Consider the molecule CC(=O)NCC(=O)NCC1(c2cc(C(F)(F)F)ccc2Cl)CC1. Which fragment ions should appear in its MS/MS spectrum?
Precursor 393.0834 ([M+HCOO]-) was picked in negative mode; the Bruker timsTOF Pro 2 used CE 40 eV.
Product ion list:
197.042	13
197.048	8
212.068	100
219.014	12
348.081	6
